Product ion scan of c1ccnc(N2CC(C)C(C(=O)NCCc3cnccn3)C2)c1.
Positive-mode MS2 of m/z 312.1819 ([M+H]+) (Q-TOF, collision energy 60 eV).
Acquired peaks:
strong (>30%): 78.035 [C5H4N+] 107.061 [C6H7N2+] 144.081 [C10H10N+] 145.077 [C9H9N2+] 146.084 [C9H10N2+] 156.069 [C10H8N2+] 171.093 [C11H11N2+]
medium (5-30%): 95.050 [C6H7O+] 95.061 [C5H7N2+] 117.059 [C8H7N+] 118.065 [C8H8N+] 119.061 [C7H7N2+] 121.040 130.066 [C9H8N+] 131.061 [C8H7N2+] 132.067 [C8H8N2+] 133.076 [C8H9N2+] 155.062 [C10H7N2+] 161.109 [C10H13N2+] 174.080
CCS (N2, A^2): 172.6
